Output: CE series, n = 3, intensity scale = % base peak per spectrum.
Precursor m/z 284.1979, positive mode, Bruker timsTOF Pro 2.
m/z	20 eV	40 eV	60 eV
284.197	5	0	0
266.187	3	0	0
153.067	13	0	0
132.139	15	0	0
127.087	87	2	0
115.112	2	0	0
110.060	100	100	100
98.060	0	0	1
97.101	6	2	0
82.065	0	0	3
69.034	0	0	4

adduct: [M+H]+
formula: C14H25N3O3
smiles: Cc1nc(CNC(=O)NC(CCO)C(C)(C)C)oc1C
name: 1-[(4,5-dimethyl-1,3-oxazol-2-yl)methyl]-3-(1-hydroxy-4,4-dimethylpentan-3-yl)urea
